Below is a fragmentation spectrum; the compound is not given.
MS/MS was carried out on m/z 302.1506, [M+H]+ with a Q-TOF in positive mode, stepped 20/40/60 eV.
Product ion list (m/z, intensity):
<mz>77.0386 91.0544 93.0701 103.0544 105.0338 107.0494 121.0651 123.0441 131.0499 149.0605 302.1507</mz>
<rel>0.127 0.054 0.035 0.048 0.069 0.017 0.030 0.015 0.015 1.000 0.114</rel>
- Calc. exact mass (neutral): 301.1426
- Write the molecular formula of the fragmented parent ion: C16H20N3O3+
- Exercise: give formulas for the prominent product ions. 149.0605 C9H9O2+; 105.0338 C7H5O+; 103.0544 C8H7+; 93.0701 C7H9+; 91.0544 C7H7+; 77.0386 C6H5+
- Fragment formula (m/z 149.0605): C9H9O2+
- To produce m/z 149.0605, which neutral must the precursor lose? C7H11N3O
- Are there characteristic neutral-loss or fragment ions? 91.0544 = benzyl/tropylium; 77.0386 = phenyl
- So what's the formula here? C16H19N3O3
- Count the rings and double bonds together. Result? 9
- Functional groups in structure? alcohol, secondary amine, benzene ring, pyrazole
- Annotated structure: OC1CC(NCc2cccc3c2OCCO3)C1n1cccn1
- What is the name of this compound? (1R,2R,3S)-3-{[(2,3-dihydro-1,4-benzodioxin-5-yl)methyl]amino}-2-(1H-pyrazol-1-yl)cyclobutan-1-ol
